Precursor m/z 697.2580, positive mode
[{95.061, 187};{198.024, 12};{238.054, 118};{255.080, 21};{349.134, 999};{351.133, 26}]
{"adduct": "[2M+H]+", "neutral_mass": "348.1256", "formula": "C16H20N4O3S", "fragments": "95.061 C5H7N2+", "rdbe": "9", "smiles": "Cc1ccc(S(=O)(=O)NC2CC2)cc1C(=O)NC(C)c1ncc[nH]1", "name": "5-(cyclopropylsulfamoyl)-N-[(1R)-1-(1H-imidazol-2-yl)ethyl]-2-methylbenzamide", "instrument": "Bruker timsTOF Pro 2", "collision_energy": "stepped 20/40/60 eV", "ccs": "242.5"}
